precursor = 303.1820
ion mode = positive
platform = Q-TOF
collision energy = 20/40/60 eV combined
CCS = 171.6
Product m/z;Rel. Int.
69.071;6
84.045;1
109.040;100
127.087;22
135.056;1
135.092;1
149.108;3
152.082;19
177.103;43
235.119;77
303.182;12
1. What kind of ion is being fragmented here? [M+H]+
2. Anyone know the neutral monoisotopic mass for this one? 302.1743
3. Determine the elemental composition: C16H22N4O2
4. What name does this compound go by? 1-(1-cyclopropylethyl)-N,5-dimethyl-N-[(5-methyl-1,2-oxazol-3-yl)methyl]-1H-pyrazole-3-carboxamide
5. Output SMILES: Cc1cc(CN(C)C(=O)c2cc(C)n(C(C)C3CC3)n2)no1
